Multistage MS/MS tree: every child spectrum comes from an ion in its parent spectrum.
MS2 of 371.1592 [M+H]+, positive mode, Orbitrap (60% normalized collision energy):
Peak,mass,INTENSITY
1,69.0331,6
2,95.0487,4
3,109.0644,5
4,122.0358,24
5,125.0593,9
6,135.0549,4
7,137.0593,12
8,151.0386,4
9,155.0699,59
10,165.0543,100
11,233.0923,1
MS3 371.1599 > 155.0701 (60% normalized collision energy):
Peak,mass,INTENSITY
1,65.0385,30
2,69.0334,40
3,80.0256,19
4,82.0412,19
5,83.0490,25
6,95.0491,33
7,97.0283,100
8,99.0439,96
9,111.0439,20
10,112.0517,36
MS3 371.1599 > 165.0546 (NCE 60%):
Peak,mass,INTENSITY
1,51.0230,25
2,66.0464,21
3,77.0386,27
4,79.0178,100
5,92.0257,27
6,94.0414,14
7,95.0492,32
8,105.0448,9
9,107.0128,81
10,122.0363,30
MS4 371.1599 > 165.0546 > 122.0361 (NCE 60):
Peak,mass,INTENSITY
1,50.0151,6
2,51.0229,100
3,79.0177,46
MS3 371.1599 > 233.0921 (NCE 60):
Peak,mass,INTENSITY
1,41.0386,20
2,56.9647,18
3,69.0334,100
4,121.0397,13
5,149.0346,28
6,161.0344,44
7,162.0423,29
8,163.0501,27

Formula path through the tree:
C20H23N2O5+ -(C11H14N2O2)-> C9H9O3+ -(C2H3O)-> C7H6O2+
C20H23N2O5+ -(C8H10O2)-> C12H13N2O3+
1. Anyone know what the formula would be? C20H22N2O5
2. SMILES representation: COc1cc(OC)cc(C(=O)Nc2ccc(N3CCCC3=O)c(OC)c2)c1
